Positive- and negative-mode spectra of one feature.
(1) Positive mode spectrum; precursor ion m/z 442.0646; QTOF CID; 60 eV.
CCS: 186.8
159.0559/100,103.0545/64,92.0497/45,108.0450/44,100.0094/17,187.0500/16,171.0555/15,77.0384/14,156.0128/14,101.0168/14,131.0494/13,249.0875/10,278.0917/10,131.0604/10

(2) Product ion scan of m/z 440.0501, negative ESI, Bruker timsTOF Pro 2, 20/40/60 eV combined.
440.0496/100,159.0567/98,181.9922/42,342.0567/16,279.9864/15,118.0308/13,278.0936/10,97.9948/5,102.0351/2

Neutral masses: 441.0573 from 442.0646 as [M+H]+, 441.0574 from 440.0501 as [M-H]-.
Question: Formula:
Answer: C19H15N5O4S2
Question: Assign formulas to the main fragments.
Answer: from the [M-H]- precursor, 342.0567 C16H12N3O4S-, 279.9864 C10H6N3O3S2-, 181.9922 C7H4NO3S-, 159.0567 C9H7N2O-, 118.0308 C7H4NO-
Question: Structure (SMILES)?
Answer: O=C(Cc1n[nH]c(=O)c2ccccc12)Nc1ccc(S(=O)(=O)Nc2nccs2)cc1
